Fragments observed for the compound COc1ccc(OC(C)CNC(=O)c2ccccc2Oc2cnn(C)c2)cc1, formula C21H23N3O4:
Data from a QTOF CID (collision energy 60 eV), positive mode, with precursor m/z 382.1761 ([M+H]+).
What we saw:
mz,intensity
77.0394,38
91.0549,46
104.0503,11
105.0341,42
118.0656,11
119.0497,12
120.0211,11
121.0291,90
133.0289,97
145.0767,9
146.0606,68
147.0445,82
156.0449,20
157.0290,23
159.0318,20
160.0395,52
172.0398,10
174.0552,100
200.0581,10
201.0662,65
